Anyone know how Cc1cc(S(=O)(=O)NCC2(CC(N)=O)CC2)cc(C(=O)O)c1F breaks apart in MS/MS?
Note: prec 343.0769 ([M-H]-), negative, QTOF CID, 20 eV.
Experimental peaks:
173.0079 10
282.0612 11
299.0877 100
Collision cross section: 172.2
